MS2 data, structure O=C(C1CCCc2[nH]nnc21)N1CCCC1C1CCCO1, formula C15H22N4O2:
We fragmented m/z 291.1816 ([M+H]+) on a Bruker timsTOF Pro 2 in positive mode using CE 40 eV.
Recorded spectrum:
intense [over 30%]: 94.0652 [C6H8N+] 122.0716 [C6H8N3+] 124.1124 [C8H14N+] 142.1231 [C8H16NO+]. moderate [5 to 30%]: 77.0388 [C6H5+] 79.0547 [C6H7+] 83.0737 [C5H9N+] 96.0814 [C6H10N+] 112.0762 [C6H10NO+] 122.0610 [C7H8NO+] 140.1077 [C8H14NO+] 150.0667 [C7H8N3O+].
Ion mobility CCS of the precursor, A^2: 166.3
